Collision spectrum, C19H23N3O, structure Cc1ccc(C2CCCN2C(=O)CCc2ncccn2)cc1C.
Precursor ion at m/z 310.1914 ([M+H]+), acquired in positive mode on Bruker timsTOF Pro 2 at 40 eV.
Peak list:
strong (>30%): 107.0610 135.0556
medium (5-30%): 159.1172
Ion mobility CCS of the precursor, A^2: 177.9
